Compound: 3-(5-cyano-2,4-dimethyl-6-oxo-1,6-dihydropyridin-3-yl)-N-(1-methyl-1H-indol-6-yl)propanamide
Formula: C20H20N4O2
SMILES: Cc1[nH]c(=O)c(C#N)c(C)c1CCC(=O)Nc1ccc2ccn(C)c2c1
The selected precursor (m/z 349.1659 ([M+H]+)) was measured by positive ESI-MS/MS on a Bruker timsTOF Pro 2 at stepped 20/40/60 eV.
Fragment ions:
Major (over 30%): 349.1664 [C20H21N4O2+] 161.0715 [C9H9N2O+] 147.0921 [C9H11N2+] | Moderate (5 to 30%): 203.0818 [C11H11N2O2+] 189.1028 [C11H13N2O+] 146.0844 [C9H10N2+] 145.0781 [C9H9N2+] 144.0814 133.0760 [C8H9N2+] 132.0686 [C8H8N2+] 116.0498 [C8H6N+] 106.0655 [C7H8N+] | Minor (up to 5%): 331.1563 [C20H19N4O+] 188.0949 [C11H12N2O+] 148.0759 [C9H10NO+] 143.0609 [C9H7N2+] 131.0732 [C9H9N+] 131.0609 [C8H7N2+] 130.0653 [C9H8N+] 92.0497 [C6H6N+]
